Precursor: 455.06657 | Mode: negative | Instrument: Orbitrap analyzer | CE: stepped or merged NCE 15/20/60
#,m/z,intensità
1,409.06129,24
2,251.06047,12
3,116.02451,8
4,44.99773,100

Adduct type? [M+HCOO]-. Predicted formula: C17H16F2N4O2S2. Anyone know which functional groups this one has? sulfonamide, thioether, benzene ring, pyridine, pyrrolidine, aryl fluoride. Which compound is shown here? 1-[(3-{[(3,5-DIFLUOROPHENYL)METHYL]SULFANYL}-[1,2,4]TRIAZOLO[4,3-A]PYRIDIN-8-YL)SULFONYL]PYRROLIDINE. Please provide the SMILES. O=S(=O)(c1cccn2c(SCc3cc(F)cc(F)c3)nnc12)N1CCCC1.
